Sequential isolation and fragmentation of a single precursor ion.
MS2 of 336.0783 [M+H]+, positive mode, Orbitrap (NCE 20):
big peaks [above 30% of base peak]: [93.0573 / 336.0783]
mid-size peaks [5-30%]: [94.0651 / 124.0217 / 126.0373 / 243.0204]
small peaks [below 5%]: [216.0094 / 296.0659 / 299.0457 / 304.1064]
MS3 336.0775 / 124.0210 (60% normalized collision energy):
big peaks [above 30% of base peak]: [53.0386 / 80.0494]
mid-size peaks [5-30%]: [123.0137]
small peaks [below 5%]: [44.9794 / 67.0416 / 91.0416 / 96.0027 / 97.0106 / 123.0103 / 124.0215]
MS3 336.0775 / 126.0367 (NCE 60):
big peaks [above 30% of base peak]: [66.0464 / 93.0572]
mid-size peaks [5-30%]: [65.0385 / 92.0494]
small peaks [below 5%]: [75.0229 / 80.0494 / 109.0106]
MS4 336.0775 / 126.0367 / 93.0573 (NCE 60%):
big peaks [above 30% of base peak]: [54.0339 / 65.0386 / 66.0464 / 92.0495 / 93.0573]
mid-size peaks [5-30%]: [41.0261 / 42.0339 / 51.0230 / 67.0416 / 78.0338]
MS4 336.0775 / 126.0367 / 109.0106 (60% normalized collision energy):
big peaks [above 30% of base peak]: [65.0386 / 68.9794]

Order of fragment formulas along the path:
C16H13F3N3S+, minus C10H7F3N2 gives C6H6NS+
C16H13F3N3S+, minus C10H5F3N2 gives C6H8NS+, minus HS gives C6H7N+
C16H13F3N3S+, minus C10H5F3N2 gives C6H8NS+, minus H3N gives C6H5S+
{"formula": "C16H12F3N3S", "smiles": "N#CC(=C(N)Sc1ccc(N)cc1)c1ccccc1C(F)(F)F"}
